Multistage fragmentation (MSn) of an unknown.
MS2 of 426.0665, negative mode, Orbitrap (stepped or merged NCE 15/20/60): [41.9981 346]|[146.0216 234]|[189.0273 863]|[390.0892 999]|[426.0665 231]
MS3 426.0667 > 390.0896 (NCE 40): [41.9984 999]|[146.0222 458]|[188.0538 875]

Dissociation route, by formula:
C19H16ClF3N3OS- -(ClH)-> C19H15F3N3OS-
- Adduct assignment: [M+Cl]-
- Which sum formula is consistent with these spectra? C19H16F3N3OS
- Deduced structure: Cc1sc(CCNC(=O)c2ccc(C(F)(F)F)nc2)nc1-c1ccccc1
